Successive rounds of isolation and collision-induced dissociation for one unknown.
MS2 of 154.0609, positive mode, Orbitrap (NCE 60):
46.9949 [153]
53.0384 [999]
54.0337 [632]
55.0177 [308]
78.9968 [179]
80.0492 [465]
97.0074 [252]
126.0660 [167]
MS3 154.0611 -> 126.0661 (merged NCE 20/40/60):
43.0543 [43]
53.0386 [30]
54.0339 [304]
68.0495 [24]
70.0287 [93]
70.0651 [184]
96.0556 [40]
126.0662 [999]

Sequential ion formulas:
C6H8N3O2+ -(CO)-> C5H8N3O+
Q: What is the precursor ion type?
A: [M+H-H2O]+
Q: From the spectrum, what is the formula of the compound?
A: C6H9N3O3
Q: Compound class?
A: Amino acids, peptides, and analogues
Q: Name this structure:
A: (2S)-2-amino-6-diazo-5-oxohexanoic acid
Q: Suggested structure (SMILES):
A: [N-]=[N+]=CC(=O)CCC(N)C(=O)O
